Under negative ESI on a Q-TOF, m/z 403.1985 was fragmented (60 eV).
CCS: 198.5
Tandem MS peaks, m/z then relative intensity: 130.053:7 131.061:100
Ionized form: [M+HCOO]-. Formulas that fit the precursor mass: C19H26N4O3 (-0.5 ppm), C10H28FN8O3P (-0.9 ppm), C14H27ClN8O (+1.8 ppm), C14H26F4N4O2 (+3.1 ppm), C17H25F3N4O (+6.3 ppm); 46 CHNOPSFCl formulas within 10 ppm. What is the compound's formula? C19H26N4O3. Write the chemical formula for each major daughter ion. 131.061 C8H7N2-, 130.053 C8H6N2-. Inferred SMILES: COC1CCCCN(CC(=O)NCCn2c(C)nc3ccccc32)C1=O. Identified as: 2-(3-methoxy-2-oxoazepan-1-yl)-N-[2-(2-methyl-1H-1,3-benzodiazol-1-yl)ethyl]acetamide.
